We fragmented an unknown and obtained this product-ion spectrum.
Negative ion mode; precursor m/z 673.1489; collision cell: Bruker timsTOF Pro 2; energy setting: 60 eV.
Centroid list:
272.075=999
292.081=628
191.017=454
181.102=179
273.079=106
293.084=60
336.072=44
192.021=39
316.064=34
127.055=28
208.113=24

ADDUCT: [2M-H]-
FORMULA: C16H16FNO4S
SMILES: O=C(O)C1CCCN(S(=O)(=O)c2ccc3ccccc3c2F)C1
